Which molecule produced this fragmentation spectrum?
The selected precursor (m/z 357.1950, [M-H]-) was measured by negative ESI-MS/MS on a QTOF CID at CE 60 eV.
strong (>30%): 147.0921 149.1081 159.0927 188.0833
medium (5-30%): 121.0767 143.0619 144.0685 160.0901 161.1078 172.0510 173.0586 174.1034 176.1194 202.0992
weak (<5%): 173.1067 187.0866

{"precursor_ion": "C19H25N4O3-", "formula": "C19H26N4O3", "groups": "carboxylic acid; amide; tertiary amine; pyrrolidine; pyrimidine", "smiles": "CC(C)c1ncc2c(n1)CCN(C(=O)C1CCC(C(=O)O)N1C1CC1)C2", "name": "1-cyclopropyl-5-[2-(propan-2-yl)-5H,6H,7H,8H-pyrido[4,3-d]pyrimidine-6-carbonyl]pyrrolidine-2-carboxylic acid"}
